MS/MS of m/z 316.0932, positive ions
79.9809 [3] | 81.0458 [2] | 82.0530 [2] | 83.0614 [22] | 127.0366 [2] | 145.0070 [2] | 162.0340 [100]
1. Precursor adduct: [M+H]+
2. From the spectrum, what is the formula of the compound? C13H15F2N3O2S
3. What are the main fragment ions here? 83.0614 C4H7N2+
4. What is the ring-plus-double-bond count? 7
5. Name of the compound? N-[2-(3,4-difluorophenyl)propan-2-yl]-1-methyl-1H-pyrazole-5-sulfonamide
6. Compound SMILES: Cn1nccc1S(=O)(=O)NC(C)(C)c1ccc(F)c(F)c1
7. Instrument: Bruker timsTOF Pro 2
8. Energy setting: stepped 20/40/60 eV
9. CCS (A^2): 162.1
